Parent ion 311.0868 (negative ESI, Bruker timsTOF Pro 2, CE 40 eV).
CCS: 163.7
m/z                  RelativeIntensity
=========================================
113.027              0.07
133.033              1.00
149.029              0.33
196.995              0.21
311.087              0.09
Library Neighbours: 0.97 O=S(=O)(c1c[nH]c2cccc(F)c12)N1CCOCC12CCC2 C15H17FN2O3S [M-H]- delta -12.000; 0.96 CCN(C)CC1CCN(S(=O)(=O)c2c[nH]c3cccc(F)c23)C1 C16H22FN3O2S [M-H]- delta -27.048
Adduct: [M-H]-
Formula: C14H17FN2O3S
Smiles: CC1COCCN(S(=O)(=O)c2c[nH]c3cccc(F)c23)C1
